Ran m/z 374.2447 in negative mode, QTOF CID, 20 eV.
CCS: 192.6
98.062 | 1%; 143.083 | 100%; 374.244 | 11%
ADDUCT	[M-H]-
FORMULA	C21H33N3O3
SMILES	Cc1cc(C(C)(C)C)cc(C)c1CCNC(=O)N1CCC(O)(C(N)=O)CC1
